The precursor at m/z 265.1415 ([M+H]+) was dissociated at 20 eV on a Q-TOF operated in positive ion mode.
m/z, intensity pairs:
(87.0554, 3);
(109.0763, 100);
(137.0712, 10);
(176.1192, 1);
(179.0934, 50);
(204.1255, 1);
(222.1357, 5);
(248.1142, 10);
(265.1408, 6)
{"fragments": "248.1142 C11H14N5O2+; 179.0934 C8H11N4O+; 109.0763 C6H9N2+", "formula": "C11H16N6O2", "rdbe": "7", "smiles": "Cc1cc(C)n(Cc2nc(C(C)NC(N)=O)no2)n1", "name": "(1-{5-[(3,5-dimethyl-1H-pyrazol-1-yl)methyl]-1,2,4-oxadiazol-3-yl}ethyl)urea"}
